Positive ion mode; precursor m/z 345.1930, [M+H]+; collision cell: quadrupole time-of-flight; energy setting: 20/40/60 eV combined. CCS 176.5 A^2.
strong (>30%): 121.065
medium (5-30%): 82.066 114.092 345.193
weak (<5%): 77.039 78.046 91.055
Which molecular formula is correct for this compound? C18H24N4O3
Molecular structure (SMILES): COc1ccc(Cn2ccc(NC(=O)C3CC(OC)CN3C)n2)cc1
